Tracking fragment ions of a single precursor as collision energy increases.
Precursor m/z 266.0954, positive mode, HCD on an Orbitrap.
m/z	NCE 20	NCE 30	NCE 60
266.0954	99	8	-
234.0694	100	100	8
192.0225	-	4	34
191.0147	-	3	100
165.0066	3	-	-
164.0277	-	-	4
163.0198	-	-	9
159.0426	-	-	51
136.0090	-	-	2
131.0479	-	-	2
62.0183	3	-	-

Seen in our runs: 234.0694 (C11H12N3OS+) tops the low-energy scan, 191.0147 (C8H5N3OS+) tops the high-energy scan.
Precursor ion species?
[M+H]+
Assign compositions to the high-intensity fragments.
234.0694 C11H12N3OS+; 192.0225 C8H6N3OS+; 191.0147 C8H5N3OS+; 159.0426 C8H5N3O+
Write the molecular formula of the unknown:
C12H15N3O2S
Chemical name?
albendazole
Structure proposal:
CCCSc1ccc2nc(NC(=O)OC)[nH]c2c1
